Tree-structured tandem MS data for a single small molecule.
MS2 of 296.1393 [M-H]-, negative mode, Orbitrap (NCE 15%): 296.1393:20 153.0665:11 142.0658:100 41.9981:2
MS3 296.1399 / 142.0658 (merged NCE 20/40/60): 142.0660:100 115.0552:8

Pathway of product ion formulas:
C17H18N3O2-, minus C7H10N2O2 gives C10H8N-
Q: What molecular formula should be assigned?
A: C17H19N3O2
Q: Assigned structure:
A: O=C(NCC(=O)N1CCCC1)Nc1ccc2ccccc2c1
